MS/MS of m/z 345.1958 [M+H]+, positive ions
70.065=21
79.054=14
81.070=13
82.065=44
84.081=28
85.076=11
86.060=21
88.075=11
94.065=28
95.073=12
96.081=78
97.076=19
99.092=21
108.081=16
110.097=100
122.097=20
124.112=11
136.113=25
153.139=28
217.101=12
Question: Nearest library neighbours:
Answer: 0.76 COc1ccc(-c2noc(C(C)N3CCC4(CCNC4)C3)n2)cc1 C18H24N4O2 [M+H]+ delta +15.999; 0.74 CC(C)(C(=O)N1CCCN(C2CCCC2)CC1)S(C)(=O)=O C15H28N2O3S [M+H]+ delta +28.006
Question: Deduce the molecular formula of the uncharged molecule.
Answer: C15H28N4O3S
Question: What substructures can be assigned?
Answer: methoxy; tertiary amine; nitrile; sulfonamide; piperidine
Question: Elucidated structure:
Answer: COCCN(CCC#N)S(=O)(=O)N1CCCC2CN(C)CCC21
Question: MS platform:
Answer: Bruker timsTOF Pro 2
Question: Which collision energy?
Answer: 60 eV
Question: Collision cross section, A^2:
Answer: 170.2
